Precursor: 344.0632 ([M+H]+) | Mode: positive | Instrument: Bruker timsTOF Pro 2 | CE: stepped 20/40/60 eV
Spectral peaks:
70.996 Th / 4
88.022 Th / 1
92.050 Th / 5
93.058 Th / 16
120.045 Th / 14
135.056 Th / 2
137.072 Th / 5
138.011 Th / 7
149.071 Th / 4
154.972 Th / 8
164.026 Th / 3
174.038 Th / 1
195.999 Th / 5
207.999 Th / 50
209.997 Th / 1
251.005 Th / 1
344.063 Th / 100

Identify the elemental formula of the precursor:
C17H15ClN3OS+
Which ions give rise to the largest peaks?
207.999 C10H7ClNS+, 195.999 C9H7ClNS+, 149.071 C8H9N2O+, 137.072 C7H9N2O+, 120.045 C7H6NO+, 93.058 C6H7N+, 92.050 C6H6N+
Propose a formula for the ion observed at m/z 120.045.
C7H6NO+
Neutral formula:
C17H14ClN3OS
Degrees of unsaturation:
12
Best-matching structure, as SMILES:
O=C(Cc1cccnc1)NCc1cnc(-c2ccc(Cl)cc2)s1
